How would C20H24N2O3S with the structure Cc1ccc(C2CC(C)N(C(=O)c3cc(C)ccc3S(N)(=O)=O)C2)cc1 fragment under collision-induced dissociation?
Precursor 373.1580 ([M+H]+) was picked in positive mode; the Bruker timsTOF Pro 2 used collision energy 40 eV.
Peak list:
198.023 999 C8H8NO3S+
209.097 448
180.996 311 C8H5O3S+
105.070 173 C8H9+
159.117 138 C12H15+
119.050 114 C8H7O+
153.001 107 C7H5O2S+
151.993 93 C7H4O2S+
Collision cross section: 196.9
